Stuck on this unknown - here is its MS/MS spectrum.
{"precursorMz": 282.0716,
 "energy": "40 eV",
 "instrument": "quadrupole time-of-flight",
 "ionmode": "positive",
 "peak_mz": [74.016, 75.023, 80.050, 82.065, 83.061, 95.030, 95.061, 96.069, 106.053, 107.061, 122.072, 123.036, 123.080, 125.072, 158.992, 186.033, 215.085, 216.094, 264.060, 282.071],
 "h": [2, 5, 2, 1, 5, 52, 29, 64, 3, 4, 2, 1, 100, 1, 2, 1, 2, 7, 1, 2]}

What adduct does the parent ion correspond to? [M+H]+. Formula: C12H12FN3O2S. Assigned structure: Cc1cc(C)nc(NS(=O)(=O)c2cccc(F)c2)n1. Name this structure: N-(4,6-dimethylpyrimidin-2-yl)-3-fluorobenzene-1-sulfonamide.
